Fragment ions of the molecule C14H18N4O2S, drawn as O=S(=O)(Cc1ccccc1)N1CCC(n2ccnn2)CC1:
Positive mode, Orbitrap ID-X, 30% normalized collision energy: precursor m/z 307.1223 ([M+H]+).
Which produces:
MZ = { 56.0492, 70.0396, 82.0648, 84.0804, 91.0538, 120.0804, 130.0318, 160.0866, 172.1119, 173.1198, 174.1275 };
intensity = { 3, 4, 2, 25, 100, 2, 21, 32, 2, 5, 28 };
annotation = ["C3H6N+", "C2H4N3+", "C5H8N+", "C5H10N+", "C7H7+", "", "C5H8NOS+", "", "", "", ""]
